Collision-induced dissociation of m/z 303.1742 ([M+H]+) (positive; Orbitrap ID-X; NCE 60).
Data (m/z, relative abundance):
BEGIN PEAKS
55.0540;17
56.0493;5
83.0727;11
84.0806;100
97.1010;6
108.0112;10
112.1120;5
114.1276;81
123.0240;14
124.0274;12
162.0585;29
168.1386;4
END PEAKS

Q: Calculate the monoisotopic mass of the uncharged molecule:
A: 302.1664
Q: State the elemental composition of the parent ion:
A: C14H27N2O3S+
Q: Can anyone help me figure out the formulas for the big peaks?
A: 162.0585 C6H12NO2S+, 114.1276 C7H16N+, 112.1120 C7H14N+, 108.0112 C2H6NO2S+, 97.1010 C7H13+, 84.0806 C5H10N+, 83.0727 C5H9N+, 55.0540 C4H7+
Q: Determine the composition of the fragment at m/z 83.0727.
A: C5H9N+
Q: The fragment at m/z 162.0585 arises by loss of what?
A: C8H15NO
Q: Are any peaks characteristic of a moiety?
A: 84.0806 = tetrahydropyridinium (piperidine type)
Q: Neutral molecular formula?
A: C14H26N2O3S
Q: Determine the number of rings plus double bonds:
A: 3
Q: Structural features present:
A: amide, sulfonamide, piperidine
Q: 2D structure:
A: CC1CC(C)CN(C(=O)C2CCCN(S(C)(=O)=O)C2)C1
